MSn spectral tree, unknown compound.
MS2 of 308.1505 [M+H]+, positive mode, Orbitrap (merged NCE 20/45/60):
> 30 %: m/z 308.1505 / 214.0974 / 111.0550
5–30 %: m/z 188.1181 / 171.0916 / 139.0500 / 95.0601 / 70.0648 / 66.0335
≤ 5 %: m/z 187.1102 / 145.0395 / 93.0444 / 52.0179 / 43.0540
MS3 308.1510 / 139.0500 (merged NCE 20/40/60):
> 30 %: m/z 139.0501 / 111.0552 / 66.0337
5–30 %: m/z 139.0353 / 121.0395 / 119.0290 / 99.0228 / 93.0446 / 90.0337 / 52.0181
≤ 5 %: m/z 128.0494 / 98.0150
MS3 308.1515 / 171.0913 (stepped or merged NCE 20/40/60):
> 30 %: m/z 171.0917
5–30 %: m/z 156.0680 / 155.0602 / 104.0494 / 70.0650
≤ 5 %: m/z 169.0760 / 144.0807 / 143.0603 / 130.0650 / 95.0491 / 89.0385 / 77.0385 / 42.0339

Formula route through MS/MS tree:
C17H18N5O+, minus C6H7N3O gives C11H11N2+
Formula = C17H17N5O
Smiles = Cc1cnc(C(=O)Nc2cccc(-c3nc(C)c(C)[nH]3)c2)cn1
